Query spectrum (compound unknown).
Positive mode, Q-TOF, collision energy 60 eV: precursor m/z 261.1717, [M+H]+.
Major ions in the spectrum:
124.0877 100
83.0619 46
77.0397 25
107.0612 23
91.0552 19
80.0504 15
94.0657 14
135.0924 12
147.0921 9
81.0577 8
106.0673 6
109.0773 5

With [M+H]+ as the ion type, we get M = 261.1717 - 1.0073 = 260.1644.
8 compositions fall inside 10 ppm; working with C14H20N4O (+2.7 ppm; RDBE 7).
Major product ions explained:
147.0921 C9H11N2+, loss of C5H10N2O
135.0924 C8H11N2+, loss of C6H10N2O
124.0877 C6H10N3+, loss of C8H11NO
107.0612 C6H7N2+, loss of C8H14N2O
94.0657 C6H8N+, loss of C8H13N3O
91.0552 C7H7+, loss of C7H14N4O
83.0619 C4H7N2+, loss of C10H14N2O
80.0504 C5H6N+, loss of C9H15N3O
77.0397 C6H5+, loss of C8H16N4O
Fragment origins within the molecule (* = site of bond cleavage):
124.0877 *Nc1cc(C)nc(C)n1
107.0612 *c1cc(C)nc(C)n1
All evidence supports C14H20N4O with the connectivity Cc1cc(NC2CCC(=O)NC2C2CC2)nc(C)n1.
